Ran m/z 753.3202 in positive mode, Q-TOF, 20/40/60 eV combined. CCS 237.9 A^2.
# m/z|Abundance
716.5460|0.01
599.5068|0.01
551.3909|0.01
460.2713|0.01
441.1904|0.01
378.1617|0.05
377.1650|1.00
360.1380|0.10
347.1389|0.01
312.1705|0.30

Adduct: [2M+H]+. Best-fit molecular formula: C18H24N4O3S. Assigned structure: C1CCCc2c(CN3CCN(c4ccc(S(N)(=O)=O)cc4)CC3)noc21.
